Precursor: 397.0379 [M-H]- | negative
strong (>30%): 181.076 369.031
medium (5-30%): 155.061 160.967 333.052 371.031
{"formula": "C18H12Cl2N6O", "fragments": "160.967 C5H3Cl2N2-", "smiles": "Cc1c(C(=O)Nc2cc(Cl)c(Cl)cn2)nnn1-c1cccc2cnccc12", "instrument": "Bruker timsTOF Pro 2", "collision_energy": "20/40/60 eV combined", "ccs": "199.2"}
